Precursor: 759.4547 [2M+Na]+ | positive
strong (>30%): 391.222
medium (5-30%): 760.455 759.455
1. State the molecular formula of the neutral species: C20H28N6O
2. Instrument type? Bruker timsTOF Pro 2
3. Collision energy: stepped 20/40/60 eV
4. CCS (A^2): 269.3
